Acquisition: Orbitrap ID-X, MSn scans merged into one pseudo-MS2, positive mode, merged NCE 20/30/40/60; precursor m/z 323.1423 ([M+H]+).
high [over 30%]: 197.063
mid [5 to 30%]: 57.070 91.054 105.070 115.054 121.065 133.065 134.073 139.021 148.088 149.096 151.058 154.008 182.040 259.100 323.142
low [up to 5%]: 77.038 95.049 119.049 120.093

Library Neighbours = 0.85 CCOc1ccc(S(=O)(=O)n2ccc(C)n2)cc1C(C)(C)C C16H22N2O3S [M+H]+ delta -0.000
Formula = C16H22N2O3S
Precursor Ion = C16H23N2O3S+
Smiles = CCOc1ccc(C(C)(C)C)cc1S(=O)(=O)n1ccc(C)n1
